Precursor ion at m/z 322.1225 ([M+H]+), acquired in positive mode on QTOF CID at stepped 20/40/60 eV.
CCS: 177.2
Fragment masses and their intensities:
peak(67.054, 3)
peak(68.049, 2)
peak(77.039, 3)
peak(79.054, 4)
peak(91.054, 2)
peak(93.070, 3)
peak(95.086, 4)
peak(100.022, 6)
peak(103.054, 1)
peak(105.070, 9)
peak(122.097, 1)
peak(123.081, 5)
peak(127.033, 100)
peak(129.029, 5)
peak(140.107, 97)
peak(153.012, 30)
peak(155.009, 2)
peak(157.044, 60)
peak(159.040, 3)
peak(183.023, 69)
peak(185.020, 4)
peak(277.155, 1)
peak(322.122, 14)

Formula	C15H19N3O3S
Smiles	O=C(NCC1CC2OC1C1CC21)Nc1nc2c(s1)COCC2
